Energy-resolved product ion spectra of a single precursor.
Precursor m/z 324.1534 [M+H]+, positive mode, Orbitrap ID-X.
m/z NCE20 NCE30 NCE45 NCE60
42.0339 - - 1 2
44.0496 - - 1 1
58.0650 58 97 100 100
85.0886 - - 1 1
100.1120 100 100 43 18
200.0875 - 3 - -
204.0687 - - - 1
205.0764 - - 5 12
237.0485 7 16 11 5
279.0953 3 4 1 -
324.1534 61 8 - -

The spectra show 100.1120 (C6H14N+) as the strongest signal at low energy, with 58.0650 (C3H8N+) taking its place at high energy.
Question: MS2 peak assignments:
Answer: 237.0485 C14H9N2S+, 205.0764 C14H9N2+, 100.1120 C6H14N+, 58.0650 C3H8N+
Question: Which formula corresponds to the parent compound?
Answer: C19H21N3S
Question: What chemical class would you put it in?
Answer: Organoheterocyclic compounds > Benzothiazines > Phenothiazines
Question: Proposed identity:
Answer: Cyamemazine
Question: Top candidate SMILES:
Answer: CC(CN(C)C)CN1c2ccccc2Sc2ccc(C#N)cc21
